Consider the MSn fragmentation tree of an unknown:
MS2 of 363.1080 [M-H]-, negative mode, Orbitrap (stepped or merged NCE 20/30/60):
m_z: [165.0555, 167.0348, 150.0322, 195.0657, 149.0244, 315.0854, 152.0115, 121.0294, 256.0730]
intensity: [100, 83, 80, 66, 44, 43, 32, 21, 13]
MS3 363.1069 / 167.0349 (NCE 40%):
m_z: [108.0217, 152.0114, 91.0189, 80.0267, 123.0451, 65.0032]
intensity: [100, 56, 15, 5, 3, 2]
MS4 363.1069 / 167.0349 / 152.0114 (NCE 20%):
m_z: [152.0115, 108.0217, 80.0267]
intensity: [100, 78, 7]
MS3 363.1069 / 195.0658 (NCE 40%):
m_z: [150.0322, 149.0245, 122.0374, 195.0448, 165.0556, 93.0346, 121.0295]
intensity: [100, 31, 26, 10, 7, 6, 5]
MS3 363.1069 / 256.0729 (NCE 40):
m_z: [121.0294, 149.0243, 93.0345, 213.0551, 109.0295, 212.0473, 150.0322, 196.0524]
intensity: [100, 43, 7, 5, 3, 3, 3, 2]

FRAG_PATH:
C18H19O8-, minus C10H12O4 gives C8H7O4-, minus CH3 gives C7H4O4-
C18H19O8-, minus C8H8O4 gives C10H11O4-
C18H19O8-, minus C3H7O4 gives C15H12O4-
Formula	C18H20O8
Class	Benzenoids > Benzene and substituted derivatives > Diphenylethers
Smiles	COc1cc(C(=O)O)ccc1Oc1ccc(C(O)C(O)CO)cc1OC
